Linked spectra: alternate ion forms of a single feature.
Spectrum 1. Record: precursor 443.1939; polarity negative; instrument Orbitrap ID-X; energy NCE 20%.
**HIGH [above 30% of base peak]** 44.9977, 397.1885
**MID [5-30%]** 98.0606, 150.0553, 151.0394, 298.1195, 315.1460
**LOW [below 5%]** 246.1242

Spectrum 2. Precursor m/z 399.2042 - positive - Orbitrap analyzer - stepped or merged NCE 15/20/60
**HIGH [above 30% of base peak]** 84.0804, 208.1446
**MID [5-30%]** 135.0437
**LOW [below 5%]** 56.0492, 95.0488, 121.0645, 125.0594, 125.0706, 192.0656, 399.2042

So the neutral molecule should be 398.1957 from 443.1939 as [M+HCOO]-; 398.1969 from 399.2042 as [M+H]+.
formula: C21H26N4O4
fragments: from the [M+H]+ precursor, 208.1446 C11H18N3O+; 192.0656 C10H10NO3+; 135.0437 C8H7O2+; 125.0706 C6H9N2O+; 84.0804 C5H10N+
smiles: COc1cccc(C(=O)NCC(=O)N2CCCCC2c2nnc(C3CCC3)o2)c1
